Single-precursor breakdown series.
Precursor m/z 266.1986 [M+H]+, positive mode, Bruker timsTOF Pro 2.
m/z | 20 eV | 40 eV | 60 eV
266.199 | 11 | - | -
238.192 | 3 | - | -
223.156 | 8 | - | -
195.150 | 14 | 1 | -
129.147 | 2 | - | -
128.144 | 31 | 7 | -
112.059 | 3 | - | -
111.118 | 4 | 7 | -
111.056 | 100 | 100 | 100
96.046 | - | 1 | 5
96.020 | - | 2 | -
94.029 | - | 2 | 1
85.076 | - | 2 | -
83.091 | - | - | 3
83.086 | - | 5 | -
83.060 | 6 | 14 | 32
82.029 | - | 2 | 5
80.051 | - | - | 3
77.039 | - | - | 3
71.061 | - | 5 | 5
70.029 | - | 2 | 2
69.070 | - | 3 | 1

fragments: 128.144 C8H18N+
formula: C13H23N5O
smiles: NCCn1cc(C(=O)NCCC2CCCCC2)nn1
